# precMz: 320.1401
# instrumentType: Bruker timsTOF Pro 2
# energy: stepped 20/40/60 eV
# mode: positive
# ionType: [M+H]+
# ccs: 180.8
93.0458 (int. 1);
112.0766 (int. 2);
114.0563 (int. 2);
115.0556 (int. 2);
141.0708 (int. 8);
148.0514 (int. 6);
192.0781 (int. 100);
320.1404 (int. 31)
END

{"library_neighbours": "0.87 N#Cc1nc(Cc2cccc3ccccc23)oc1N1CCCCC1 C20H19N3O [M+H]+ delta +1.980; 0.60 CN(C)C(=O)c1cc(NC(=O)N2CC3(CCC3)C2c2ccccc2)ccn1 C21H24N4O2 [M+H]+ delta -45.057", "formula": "C19H17N3O2", "precursor_ion": "C19H18N3O2+", "fragments": "192.0781 C9H10N3O2+; 148.0514 C7H6N3O+; 141.0708 C11H9+", "groups": "nitrile, benzene ring, morpholine", "smiles": "N#Cc1nc(Cc2cccc3ccccc23)oc1N1CCOCC1"}
